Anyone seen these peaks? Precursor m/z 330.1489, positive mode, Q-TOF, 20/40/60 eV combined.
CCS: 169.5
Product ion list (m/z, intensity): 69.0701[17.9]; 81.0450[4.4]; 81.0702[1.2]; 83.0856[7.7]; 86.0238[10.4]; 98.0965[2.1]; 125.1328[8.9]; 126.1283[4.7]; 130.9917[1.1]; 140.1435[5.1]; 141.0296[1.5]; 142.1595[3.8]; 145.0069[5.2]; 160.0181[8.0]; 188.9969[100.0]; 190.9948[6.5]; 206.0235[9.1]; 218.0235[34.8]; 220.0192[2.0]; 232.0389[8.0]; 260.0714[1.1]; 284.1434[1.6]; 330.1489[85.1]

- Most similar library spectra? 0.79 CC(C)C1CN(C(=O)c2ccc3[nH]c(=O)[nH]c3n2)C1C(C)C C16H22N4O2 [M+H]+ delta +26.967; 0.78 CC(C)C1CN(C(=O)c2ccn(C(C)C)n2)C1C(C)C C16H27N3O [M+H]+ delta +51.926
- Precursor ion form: [M+H]+
- what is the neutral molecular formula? C14H23N3O4S
- Structure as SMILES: CC1(C)CCC(C)(C)N(S(=O)(=O)c2cnn(CC(=O)O)c2)C1
- Assigned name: 2-{4-[(2,2,5,5-tetramethylpiperidin-1-yl)sulfonyl]-1H-pyrazol-1-yl}acetic acid
